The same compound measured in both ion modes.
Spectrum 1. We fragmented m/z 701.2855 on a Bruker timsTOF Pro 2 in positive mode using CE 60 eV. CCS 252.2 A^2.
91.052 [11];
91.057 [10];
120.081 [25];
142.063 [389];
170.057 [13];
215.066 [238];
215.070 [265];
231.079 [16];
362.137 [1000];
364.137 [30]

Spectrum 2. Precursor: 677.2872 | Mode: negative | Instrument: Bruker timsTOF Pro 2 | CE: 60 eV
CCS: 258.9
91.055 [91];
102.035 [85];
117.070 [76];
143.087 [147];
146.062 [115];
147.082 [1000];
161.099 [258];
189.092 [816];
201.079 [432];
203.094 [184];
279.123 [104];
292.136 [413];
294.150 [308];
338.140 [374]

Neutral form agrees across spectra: 339.1481 from 701.2855 as [2M+Na]+, 339.1472 from 677.2872 as [2M-H]-.
formula: C20H21NO4
fragments: from the [2M+Na]+ precursor, 362.137 C20H21NNaO4+, 215.070 C13H11O3+, 142.063 C8H9NNa+
smiles: O=C(O)CN(Cc1ccccc1)C(=O)c1cccc(C2CCOC2)c1
